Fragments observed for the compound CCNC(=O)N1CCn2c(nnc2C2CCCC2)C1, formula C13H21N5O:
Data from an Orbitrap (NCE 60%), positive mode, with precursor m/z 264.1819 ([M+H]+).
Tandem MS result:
strong (>30%): 44.0495 56.0494 69.0697 96.0807 138.1026 150.1026 168.1132 193.1449
